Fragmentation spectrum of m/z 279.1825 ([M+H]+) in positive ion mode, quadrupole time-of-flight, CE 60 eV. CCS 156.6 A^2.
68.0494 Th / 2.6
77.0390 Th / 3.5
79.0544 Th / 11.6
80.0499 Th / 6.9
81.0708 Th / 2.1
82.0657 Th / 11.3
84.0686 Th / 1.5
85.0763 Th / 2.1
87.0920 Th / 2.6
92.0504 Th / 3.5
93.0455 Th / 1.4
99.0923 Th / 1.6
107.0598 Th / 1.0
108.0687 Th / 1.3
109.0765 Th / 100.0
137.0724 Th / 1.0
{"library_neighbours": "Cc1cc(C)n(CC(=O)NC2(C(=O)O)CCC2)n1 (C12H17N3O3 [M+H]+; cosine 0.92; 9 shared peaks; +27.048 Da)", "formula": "C14H22N4O2", "fragments": "109.0765 C6H9N2+; 92.0504 C6H6N+; 82.0657 C5H8N+; 80.0499 C5H6N+", "smiles": "CCC(=O)N1CCN(C(=O)Cn2nc(C)cc2C)CC1"}
